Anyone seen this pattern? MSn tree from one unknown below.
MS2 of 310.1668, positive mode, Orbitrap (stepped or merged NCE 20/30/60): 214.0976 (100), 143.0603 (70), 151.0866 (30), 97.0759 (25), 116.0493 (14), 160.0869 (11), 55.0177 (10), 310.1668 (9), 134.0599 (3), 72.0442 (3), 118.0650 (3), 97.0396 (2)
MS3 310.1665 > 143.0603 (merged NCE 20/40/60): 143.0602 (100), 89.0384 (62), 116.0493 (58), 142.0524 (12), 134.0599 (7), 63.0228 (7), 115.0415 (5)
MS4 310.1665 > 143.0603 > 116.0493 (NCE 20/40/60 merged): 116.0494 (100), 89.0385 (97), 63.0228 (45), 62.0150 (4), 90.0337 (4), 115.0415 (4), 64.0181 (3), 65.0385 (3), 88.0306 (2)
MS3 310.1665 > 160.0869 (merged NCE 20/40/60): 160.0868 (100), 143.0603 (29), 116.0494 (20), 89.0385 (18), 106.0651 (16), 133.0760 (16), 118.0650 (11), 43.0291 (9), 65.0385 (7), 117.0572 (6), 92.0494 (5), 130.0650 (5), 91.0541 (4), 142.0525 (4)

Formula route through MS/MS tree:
C17H20N5O+ -(C8H13N3O)-> C9H7N2+ -(CHN)-> C8H6N+
C17H20N5O+ -(C8H10N2O)-> C9H10N3+
- Adduct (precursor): [M+H]+
- Formula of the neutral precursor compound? C17H19N5O
- Structure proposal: c1(C)cc(C)n(CCC(=O)NN=Cc2c[nH]c3ccccc23)n1
- Library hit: 3-(3,5-dimethyl-1H-pyrazol-1-yl)-N'-(1H-indol-3-ylmethylene)propanohydrazide
